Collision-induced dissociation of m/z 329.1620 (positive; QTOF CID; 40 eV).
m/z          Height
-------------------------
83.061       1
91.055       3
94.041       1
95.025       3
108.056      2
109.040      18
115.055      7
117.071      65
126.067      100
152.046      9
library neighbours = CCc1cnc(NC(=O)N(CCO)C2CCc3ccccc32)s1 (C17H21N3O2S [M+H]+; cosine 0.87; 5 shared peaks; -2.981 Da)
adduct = [M+H]+
neutral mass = 328.1535
formula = C17H20N4O3
smiles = C1Cc2ccccc2C1N(CCO)C(=O)Nc1ccnc(OC)n1
name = 3-(2,3-dihydro-1H-inden-1-yl)-3-(2-hydroxyethyl)-1-(2-methoxypyrimidin-4-yl)urea
